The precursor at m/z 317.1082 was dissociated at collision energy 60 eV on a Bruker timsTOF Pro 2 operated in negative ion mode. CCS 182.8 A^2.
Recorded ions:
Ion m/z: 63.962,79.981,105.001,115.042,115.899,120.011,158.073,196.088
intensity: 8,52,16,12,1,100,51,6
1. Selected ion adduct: [M-H]-
2. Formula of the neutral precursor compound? C15H18N4O2S
3. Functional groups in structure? sulfonamide, benzene ring
4. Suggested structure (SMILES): c1cccc(-c2nnc3n2CC(NS(=O)(=O)C2CC2)CC3)c1
